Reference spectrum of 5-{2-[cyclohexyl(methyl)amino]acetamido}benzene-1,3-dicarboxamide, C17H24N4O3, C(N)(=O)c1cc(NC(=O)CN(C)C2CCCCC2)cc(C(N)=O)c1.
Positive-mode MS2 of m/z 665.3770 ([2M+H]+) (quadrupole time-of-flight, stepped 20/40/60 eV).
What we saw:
high (> 30 %) at m/z 333.193.
mid (5–30 %) at m/z 251.114.
low (≤ 5 %) at m/z 126.128 180.077.
Ion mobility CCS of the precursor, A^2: 250.9
